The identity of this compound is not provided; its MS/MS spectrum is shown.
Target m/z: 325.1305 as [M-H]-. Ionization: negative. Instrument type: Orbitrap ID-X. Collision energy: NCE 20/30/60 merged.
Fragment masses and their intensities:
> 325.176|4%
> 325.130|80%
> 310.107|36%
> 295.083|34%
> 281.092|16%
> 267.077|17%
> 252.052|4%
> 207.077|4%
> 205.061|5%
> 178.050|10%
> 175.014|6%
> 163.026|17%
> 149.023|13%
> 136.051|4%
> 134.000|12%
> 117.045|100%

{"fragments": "310.107 C16H14N4O3-, 295.083 C15H11N4O3-, 281.092 C16H13N2O3-, 149.023 C8H5O3-", "neutral_losses": "CH3 (a methyl radical) to 310.107", "formula": "C17H18N4O3", "rdbe": "11", "smiles": "COc1cc(-c2nnn(-c3ccccc3)c2N)cc(OC)c1OC"}
